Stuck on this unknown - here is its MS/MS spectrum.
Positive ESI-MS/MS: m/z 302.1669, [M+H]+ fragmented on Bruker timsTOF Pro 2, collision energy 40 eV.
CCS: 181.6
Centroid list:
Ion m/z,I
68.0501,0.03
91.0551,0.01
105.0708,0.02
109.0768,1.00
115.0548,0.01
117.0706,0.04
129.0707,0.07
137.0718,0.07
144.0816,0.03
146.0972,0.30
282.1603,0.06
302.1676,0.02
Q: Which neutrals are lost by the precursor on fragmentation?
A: FH (hydrogen fluoride) to 282.1603
Q: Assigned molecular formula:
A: C17H20FN3O
Q: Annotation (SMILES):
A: Cc1n[nH]c(C)c1CC(=O)N1CCC(F)(c2ccccc2)C1
